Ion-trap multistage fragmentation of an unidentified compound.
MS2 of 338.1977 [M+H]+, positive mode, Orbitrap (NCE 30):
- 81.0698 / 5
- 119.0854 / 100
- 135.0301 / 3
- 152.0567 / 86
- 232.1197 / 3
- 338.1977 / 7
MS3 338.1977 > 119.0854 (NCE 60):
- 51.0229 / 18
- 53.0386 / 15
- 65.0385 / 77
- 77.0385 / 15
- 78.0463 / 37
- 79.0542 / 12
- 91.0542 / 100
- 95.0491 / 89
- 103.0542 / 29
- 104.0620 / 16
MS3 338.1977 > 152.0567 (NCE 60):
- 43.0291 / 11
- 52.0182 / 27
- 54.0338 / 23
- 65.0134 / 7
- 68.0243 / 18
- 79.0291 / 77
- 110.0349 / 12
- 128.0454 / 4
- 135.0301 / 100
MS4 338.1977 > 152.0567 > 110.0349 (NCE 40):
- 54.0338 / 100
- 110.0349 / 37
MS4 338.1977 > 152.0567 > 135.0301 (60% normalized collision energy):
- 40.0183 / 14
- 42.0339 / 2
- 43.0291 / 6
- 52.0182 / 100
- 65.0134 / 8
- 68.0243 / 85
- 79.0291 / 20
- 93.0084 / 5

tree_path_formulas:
C19H24N5O+ -(C10H13N5O)-> C9H11+
C19H24N5O+ -(C14H18)-> C5H6N5O+ -(CH2N2)-> C4H4N3O+
C19H24N5O+ -(C14H18)-> C5H6N5O+ -(H3N)-> C5H3N4O+
Formula	C19H23N5O
Smiles	Cc1ccc(C2(CNc3nc4[nH]ncc4c(=O)[nH]3)CCCC2)c(C)c1
